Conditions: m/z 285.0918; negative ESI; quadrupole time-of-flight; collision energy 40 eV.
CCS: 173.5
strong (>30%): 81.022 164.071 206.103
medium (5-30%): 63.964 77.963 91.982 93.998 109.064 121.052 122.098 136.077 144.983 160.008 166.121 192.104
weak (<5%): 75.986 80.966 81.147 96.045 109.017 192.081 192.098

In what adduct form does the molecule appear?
[M-H]-
Which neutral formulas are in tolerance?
C12H18N2O4S (+1.2 ppm), C11H16FN4O2P (-1.4 ppm), C13H14N6S (-3.5 ppm), C10H15FN6OS (-7.5 ppm); 43 CHNOPSFCl formulas within 10 ppm
Deduce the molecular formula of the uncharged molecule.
C12H18N2O4S
Inferred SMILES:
CNS(=O)(=O)c1ccc(C(=O)NCC2(C)CCC2)o1
